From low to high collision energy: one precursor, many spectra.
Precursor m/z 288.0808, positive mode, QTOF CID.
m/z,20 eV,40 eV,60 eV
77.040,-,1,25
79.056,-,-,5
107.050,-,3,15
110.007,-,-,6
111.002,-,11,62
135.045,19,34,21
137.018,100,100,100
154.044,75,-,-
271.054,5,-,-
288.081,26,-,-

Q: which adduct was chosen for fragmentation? [M+H]+
Which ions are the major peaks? 154.044 C6H8N3S+; 137.018 C6H5N2S+; 135.045 C8H7O2+; 107.050 C7H7O+; 77.040 C6H5+
What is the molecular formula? C14H13N3O2S
Structure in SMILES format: Cc1ccc(C(=O)NCc2cn3ccsc3n2)c(O)c1
